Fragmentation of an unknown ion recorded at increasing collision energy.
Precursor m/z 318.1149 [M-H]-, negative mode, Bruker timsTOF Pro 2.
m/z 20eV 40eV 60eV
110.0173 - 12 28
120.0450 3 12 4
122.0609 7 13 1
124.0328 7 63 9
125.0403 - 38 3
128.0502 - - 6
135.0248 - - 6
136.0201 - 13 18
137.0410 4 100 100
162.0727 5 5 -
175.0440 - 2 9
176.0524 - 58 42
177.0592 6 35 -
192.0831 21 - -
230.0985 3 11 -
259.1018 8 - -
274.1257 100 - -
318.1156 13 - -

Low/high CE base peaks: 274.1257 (C16H17FNO2-) / 137.0410 (C8H6FO-).
1. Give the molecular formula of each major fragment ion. 274.1257 C16H17FNO2-; 230.0985 C14H13FNO-; 192.0831 C11H11FNO-; 176.0524 C10H7FNO-; 137.0410 C8H6FO-; 125.0403 C7H6FO-; 124.0328 C7H5FO-; 122.0609 C7H8NO-
2. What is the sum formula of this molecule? C17H18FNO4
3. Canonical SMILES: COc1ccc(C2CCCN2Cc2ccoc2C(=O)O)cc1F
